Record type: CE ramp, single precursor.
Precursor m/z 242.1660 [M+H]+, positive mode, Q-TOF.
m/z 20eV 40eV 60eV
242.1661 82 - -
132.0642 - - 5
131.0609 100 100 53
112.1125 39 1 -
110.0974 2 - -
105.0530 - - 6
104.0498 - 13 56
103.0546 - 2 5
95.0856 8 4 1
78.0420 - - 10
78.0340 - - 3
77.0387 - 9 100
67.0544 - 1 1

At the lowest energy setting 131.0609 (C8H7N2+) is the base peak; at the highest, 77.0387 (C6H5+) is.
Determine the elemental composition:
C15H19N3
Identify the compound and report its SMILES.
c1ccc2c(CN3CCCC3C3CC3)n[nH]c2c1
